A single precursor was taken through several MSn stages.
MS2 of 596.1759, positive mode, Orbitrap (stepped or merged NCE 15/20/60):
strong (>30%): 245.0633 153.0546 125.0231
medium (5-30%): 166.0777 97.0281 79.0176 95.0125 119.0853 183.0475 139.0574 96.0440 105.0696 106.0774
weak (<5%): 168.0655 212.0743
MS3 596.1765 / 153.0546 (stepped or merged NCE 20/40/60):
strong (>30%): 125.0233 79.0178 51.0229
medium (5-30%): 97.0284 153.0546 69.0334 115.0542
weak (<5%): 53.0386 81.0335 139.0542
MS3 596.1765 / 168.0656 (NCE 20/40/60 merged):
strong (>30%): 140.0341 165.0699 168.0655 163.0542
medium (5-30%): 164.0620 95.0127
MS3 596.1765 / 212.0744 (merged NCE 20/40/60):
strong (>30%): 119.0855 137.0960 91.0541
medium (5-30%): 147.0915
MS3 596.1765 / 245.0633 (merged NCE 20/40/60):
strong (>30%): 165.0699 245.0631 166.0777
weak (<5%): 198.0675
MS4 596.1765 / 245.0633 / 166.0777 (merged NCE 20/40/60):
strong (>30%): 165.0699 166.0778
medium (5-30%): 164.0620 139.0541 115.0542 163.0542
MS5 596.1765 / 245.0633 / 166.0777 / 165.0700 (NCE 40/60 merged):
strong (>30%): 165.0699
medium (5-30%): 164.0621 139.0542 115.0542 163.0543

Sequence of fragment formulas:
C31H34NO7S2+, minus C23H25NO4S2 gives C8H9O3+
C31H34NO7S2+, minus C23H24O4S2 gives C8H10NO3+
C31H34NO7S2+, minus C21H20O5S gives C10H14NO2S+
C31H34NO7S2+, minus C17H21NO5S gives C14H13O2S+, minus CH3O2S gives C13H10+, minus H gives C13H9+
Give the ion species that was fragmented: [M+H]+. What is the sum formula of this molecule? C31H33NO7S2. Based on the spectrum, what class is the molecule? Benzenoids > Benzene and substituted derivatives > Biphenyls and derivatives. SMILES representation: CCOC(=O)c1ccc(CN(Cc2ccc(-c3cccc(S(C)(=O)=O)c3)cc2)S(=O)(=O)c2c(C)cc(C)cc2C)o1.
